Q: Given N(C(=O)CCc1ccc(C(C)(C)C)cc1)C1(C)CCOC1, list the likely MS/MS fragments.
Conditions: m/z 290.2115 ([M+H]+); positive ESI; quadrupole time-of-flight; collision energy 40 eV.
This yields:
84.0816 (34, C5H10N+), 85.0656 (204, C5H9O+), 91.0546 (141, C7H7+), 102.0921 (75, C5H12NO+), 105.0704 (689, C8H9+), 107.0858 (25, C8H11+), 115.0544 (28, C9H7+), 117.0708 (64, C9H9+), 119.0861 (171, C9H11+), 132.0942 (205, C10H12+), 133.0655 (801, C9H9O+), 147.1174 (999, C11H15+), 150.0922 (98, C9H12NO+), 161.1330 (33, C12H17+)
CCS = 169.7
